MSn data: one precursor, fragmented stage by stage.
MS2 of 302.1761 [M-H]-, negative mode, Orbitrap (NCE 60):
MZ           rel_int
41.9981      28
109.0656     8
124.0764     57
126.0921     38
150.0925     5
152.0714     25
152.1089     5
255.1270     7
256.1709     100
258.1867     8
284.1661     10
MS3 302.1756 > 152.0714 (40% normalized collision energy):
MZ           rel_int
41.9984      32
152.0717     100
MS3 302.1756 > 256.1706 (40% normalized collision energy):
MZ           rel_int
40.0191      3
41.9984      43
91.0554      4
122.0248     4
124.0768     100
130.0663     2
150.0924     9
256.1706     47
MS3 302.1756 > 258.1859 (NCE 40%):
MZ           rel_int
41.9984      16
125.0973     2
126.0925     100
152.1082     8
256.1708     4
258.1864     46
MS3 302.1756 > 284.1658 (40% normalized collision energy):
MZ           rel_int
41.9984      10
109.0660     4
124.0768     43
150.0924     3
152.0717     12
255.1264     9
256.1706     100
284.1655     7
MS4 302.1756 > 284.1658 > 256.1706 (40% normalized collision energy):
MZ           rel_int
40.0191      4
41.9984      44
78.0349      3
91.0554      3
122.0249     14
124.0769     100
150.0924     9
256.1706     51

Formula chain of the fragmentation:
C18H24NO3- -(C10H14O)-> C8H10NO2-
C18H24NO3- -(CH2O2)-> C17H22NO-
C18H24NO3- -(CO2)-> C17H24NO-
C18H24NO3- -(H2O)-> C18H22NO2- -(CO)-> C17H22NO-
Identify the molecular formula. C18H25NO3
What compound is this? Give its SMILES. c1cccc(CCC(C)NC(=O)C2CCCCC2C(=O)O)c1
